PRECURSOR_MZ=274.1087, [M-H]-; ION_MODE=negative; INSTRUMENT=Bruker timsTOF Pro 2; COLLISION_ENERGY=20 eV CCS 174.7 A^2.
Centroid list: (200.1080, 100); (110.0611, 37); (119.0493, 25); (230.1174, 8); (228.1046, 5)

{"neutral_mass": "275.1158", "formula": "C15H17NO4", "fragments": "230.1174 C14H16NO2-, 228.1046 C14H14NO2-, 200.1080 C13H14NO-, 119.0493 C8H7O-, 110.0611 C6H8NO-", "neutral_losses": "CO2 (carbon dioxide) to 230.1174, CH2O2 (formic acid (or H2O + CO)) to 228.1046", "smiles": "COc1ccc(CNC(=O)C2CC=CC2)cc1C(=O)O", "name": "5-{[(cyclopent-3-en-1-yl)formamido]methyl}-2-methoxybenzoic acid"}
